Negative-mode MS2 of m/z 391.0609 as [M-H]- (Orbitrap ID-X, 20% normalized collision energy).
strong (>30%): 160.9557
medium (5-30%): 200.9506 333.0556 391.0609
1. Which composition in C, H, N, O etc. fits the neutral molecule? C19H18Cl2N2O3
2. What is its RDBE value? 11
3. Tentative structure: O=C(COc1ccc(Cl)cc1Cl)Nc1cccc(N2CCCCC2=O)c1
